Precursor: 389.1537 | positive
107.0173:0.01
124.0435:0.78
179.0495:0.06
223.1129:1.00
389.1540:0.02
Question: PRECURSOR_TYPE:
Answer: [M+H]+
Question: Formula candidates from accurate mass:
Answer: C20H24N2O4S (+1.9 ppm), C10H22F2N8O4S (+2.9 ppm), C18H26FO6P (+3.4 ppm), C17H26ClFN4OS (-9.2 ppm); 125 CHNOPSFCl formulas within 10 ppm
Question: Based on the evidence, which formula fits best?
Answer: C20H24N2O4S
Question: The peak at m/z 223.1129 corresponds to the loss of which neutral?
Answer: C4H10N2O3S
Question: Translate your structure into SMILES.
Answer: c1cc(-c2ccc3c(c2)CC(C)O3)ccc1CNC(=O)NCCS(C)(=O)=O
Question: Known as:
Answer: 3-(2-methanesulfonylethyl)-1-{[4-(2-methyl-2,3-dihydro-1-benzofuran-5-yl)phenyl]methyl}urea
Question: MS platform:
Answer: Bruker timsTOF Pro 2
Question: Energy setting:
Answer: 20 eV
Question: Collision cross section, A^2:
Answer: 199.3
